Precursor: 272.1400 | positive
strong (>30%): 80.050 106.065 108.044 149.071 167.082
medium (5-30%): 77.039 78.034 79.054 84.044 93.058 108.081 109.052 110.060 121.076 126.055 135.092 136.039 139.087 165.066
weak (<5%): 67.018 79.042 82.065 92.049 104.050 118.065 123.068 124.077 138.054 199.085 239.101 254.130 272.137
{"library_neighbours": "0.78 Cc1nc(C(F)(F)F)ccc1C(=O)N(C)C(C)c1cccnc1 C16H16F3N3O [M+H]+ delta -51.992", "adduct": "[M+H]+", "formula": "C15H17N3O2", "precursor_ion": "C15H18N3O2+", "fragments": "167.082 C8H11N2O2+, 149.071 C8H9N2O+, 136.039 C7H6NO2+, 110.060 C6H8NO+, 109.052 C6H7NO+, 108.044 C6H6NO+, 106.065 C7H8N+, 80.050 C5H6N+", "smiles": "CC(c1cccnc1)N(C)C(=O)c1ccn(C)c(=O)c1", "name": "N,1-dimethyl-2-oxo-N-[1-(pyridin-3-yl)ethyl]-1,2-dihydropyridine-4-carboxamide", "instrument": "Bruker timsTOF Pro 2", "collision_energy": "40 eV", "ccs": "171.1"}
